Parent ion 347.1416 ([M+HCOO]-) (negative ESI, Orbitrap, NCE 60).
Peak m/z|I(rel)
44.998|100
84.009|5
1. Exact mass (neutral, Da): 302.1431
2. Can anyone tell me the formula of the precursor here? C18H20FN2O4-
3. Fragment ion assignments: 84.009 C3H2NO2-
4. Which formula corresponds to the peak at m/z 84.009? C3H2NO2-
5. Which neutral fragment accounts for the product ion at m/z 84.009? C15H18FNO2
6. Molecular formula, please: C17H19FN2O2
7. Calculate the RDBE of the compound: 9
8. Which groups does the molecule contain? alcohol; urea; benzene ring; aryl fluoride
9. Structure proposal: O=C(NCc1ccc(F)cc1)NCC(O)Cc1ccccc1
